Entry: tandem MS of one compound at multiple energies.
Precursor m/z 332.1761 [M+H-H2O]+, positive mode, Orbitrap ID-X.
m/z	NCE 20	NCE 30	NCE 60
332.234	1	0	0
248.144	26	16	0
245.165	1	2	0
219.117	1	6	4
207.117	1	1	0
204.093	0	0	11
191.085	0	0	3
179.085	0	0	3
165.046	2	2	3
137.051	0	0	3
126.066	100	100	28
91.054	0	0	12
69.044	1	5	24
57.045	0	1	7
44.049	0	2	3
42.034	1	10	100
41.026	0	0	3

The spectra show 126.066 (C5H8N3O+) as the strongest signal at low energy, with 42.034 (C2H4N+) taking its place at high energy.
Fragments: 248.144 C18H18N+; 204.093 C16H12+; 126.066 C5H8N3O+; 91.054 C7H7+; 69.044 C3H5N2+; 42.034 C2H4N+
Formula: C21H23N3O2
Smiles: C1(O)(c2ccc(-c3ccccc3)cc2)CCN(Cc2nc(C)no2)CC1
